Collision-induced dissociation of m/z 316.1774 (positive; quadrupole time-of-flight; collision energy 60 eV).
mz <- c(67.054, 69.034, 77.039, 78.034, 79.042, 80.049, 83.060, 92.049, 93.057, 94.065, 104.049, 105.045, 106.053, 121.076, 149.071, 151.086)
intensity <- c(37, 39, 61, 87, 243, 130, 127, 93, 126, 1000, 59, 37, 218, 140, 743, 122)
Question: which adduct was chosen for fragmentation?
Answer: [M+H]+
Question: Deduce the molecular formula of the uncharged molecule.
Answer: C16H21N5O2
Question: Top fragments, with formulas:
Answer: 151.086 C8H11N2O+, 149.071 C8H9N2O+, 121.076 C7H9N2+, 106.053 C6H6N2+, 93.057 C6H7N+, 83.060 C4H7N2+, 80.049 C5H6N+, 79.042 C5H5N+
Question: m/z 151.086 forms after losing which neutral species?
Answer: C8H11N3O
Question: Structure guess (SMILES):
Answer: CN(C)c1ccc(C(=O)NC2CCOC2c2ccnn2C)cn1
